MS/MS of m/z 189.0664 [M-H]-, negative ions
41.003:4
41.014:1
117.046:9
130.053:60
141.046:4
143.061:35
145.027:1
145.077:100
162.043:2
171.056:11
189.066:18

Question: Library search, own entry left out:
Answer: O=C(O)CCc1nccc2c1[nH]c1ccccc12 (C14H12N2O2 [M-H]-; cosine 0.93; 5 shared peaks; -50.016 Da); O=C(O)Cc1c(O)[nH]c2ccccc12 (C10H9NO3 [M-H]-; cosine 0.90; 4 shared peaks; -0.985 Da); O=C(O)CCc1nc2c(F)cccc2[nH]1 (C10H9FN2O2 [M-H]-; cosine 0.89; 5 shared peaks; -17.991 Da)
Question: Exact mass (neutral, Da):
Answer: 190.0742
Question: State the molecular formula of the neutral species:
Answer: C10H10N2O2
Question: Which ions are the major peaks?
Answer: 145.077 C9H9N2-; 143.061 C9H7N2-; 130.053 C8H6N2-
Question: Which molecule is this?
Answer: Procodazole
Question: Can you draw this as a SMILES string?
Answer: O=C(O)CCc1nc2ccccc2[nH]1
Question: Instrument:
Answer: Orbitrap ID-X, MSn scans merged into one pseudo-MS2
Question: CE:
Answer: NCE 20/30/40/60 merged
